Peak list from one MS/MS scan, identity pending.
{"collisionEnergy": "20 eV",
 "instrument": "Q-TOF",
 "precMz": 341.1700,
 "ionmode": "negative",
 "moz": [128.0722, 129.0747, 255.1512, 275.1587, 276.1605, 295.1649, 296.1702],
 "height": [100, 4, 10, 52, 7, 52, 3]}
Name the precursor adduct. [M+HCOO]-
Exact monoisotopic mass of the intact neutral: 296.1712
Assign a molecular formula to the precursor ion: C14H24F3N2O4-
Write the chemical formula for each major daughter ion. 295.1649 C13H22F3N2O2-, 255.1512 C13H20FN2O2-, 128.0722 C6H10NO2-
Which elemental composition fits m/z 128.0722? C6H10NO2-
What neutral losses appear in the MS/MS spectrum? CH2O2 (formic acid from the adduct) to 295.1649
Which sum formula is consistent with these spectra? C13H23F3N2O2
What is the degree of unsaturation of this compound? 2
Substructures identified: alcohol; urea; trifluoromethyl
Proposed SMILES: CC(C)C(CO)NC(=O)NC(C1CCCC1)C(F)(F)F
